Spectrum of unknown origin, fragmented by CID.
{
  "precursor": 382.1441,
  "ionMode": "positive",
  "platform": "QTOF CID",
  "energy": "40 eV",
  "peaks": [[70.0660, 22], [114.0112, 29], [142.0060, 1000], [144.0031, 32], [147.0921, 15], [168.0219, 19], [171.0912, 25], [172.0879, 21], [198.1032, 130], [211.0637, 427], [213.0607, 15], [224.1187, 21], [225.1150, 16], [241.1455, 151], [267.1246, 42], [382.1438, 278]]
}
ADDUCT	[M+H]+
PRECURSOR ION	C20H21ClN5O+
FORMULA	C20H20ClN5O
RDBE	13
SMILES	Cn1cc(Cl)cc1C(=O)N1CCN(c2ccnc(-c3ccccc3)n2)CC1
NAME	4-[4-(4-chloro-1-methyl-1H-pyrrole-2-carbonyl)piperazin-1-yl]-2-phenylpyrimidine
